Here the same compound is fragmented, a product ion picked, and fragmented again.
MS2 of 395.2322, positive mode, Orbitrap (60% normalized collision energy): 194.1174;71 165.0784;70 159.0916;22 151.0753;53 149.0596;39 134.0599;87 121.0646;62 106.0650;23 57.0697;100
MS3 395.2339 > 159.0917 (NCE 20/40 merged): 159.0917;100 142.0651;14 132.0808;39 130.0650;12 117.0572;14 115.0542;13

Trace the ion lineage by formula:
C24H31N2O3+ -(C14H20O3)-> C10H11N2+
Question: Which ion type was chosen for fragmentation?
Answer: [M+H]+
Question: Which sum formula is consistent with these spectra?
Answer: C24H30N2O3
Question: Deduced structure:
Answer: C(C)Oc1ccc(C(CNC(=O)CC(C)C)c2c[nH]c3ccccc23)cc1OC
